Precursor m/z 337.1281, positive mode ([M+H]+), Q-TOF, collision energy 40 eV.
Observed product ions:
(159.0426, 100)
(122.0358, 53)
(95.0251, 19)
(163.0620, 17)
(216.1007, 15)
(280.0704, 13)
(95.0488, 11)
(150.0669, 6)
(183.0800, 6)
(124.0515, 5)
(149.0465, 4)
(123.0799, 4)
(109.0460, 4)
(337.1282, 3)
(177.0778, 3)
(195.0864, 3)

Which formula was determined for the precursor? C16H16F3N4O+
Peak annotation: 280.0704 C13H9F3N3O+; 216.1007 C11H13F3N+; 163.0620 C7H7N4O+; 159.0426 C8H6F3+; 122.0358 C5H4N3O+
Give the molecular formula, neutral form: C16H15F3N4O
What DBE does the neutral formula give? 10
Tentative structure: Nc1ncncc1C(=O)N(Cc1ccc(C(F)(F)F)cc1)C1CC1
